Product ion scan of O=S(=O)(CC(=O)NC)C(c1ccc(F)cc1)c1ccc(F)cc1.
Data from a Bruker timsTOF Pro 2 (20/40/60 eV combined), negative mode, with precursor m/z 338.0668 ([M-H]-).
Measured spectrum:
STRONG (30-100%): [135.000 [C3H5NO3S-], 215.068, 217.084, 274.105]
MEDIUM (5-30%): [63.963 [O2S-], 243.063, 338.066 [C16H14F2NO3S-]]
WEAK (0-5%): [178.067, 193.045, 195.061, 201.052 [C13H7F2-], 213.052]
